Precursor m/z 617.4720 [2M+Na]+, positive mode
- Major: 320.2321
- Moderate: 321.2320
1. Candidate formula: C16H31N3O2
2. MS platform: Bruker timsTOF Pro 2
3. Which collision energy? 40 eV
4. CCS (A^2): 260.1
